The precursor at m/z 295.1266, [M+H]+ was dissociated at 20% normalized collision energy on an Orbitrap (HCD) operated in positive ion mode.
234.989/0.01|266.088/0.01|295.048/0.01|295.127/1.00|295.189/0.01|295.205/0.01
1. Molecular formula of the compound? C18H18N2S
